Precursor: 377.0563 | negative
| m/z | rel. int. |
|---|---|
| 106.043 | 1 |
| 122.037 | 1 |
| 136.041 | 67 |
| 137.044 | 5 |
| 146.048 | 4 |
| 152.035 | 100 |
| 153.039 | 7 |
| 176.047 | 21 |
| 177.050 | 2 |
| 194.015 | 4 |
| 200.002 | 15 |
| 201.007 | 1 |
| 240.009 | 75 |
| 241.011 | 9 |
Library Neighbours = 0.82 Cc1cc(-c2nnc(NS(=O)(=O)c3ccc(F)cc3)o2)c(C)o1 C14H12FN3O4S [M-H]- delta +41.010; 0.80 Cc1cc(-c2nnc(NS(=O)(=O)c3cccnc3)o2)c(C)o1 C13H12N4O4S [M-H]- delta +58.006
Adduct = [M-H]-
Formula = C15H14N4O6S
Fragments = 240.009 C8H6N3O4S-; 200.002 C7H6NO4S-; 176.047 C8H6N3O2-; 146.048 C8H6N2O-; 136.041 C7H6NO2-
Groups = nitro; sulfonamide; benzene ring; furan
Smiles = c1(-c2cc(C)oc2C)nnc(NS(=O)(=O)c2ccc([N+](=O)[O-])cc2C)o1
Instrument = Bruker timsTOF Pro 2
Collision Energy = 40 eV
Ccs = 187.5
